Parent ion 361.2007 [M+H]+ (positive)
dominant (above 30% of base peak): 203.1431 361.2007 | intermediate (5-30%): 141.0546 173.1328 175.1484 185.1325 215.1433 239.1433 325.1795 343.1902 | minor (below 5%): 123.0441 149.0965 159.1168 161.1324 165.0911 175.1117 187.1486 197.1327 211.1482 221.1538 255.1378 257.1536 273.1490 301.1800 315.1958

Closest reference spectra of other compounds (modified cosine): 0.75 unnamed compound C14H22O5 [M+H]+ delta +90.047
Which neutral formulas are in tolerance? C21H28O5 (-0.7 ppm), C13H30ClFN4O4 (-1.5 ppm), C12H27F3N6OS (+4.2 ppm); 25 CHNOPSFCl formulas within 5 ppm
Neutral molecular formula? C21H28O5
Assigned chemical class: Organoheterocyclic compounds / Naphthopyrans
Functional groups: ketone; epoxide
Q: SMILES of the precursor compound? CC1(C)C2OC2C(=O)C2(C)C3CC4=C(OC(C)CC4=O)OC3(C)CCC12
Which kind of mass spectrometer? Orbitrap ID-X
Which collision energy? NCE 20%
